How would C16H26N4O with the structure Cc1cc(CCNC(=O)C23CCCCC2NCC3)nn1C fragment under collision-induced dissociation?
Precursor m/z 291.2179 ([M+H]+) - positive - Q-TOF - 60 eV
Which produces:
67.055, 0.022 [C5H7+]
77.039, 0.043 [C6H5+]
79.055, 0.118 [C6H7+]
80.050, 0.072 [C5H6N+]
81.070, 0.065 [C6H9+]
82.066, 0.181 [C5H8N+]
91.055, 0.042 [C7H7+]
93.071, 0.050 [C7H9+]
94.066, 0.061 [C6H8N+]
95.086, 0.374 [C7H11+]
96.081, 0.069 [C6H10N+]
107.086, 0.024 [C8H11+]
122.097, 0.144 [C8H12N+]
123.093, 0.523 [C7H11N2+]
124.112, 1.000 [C8H14N+]
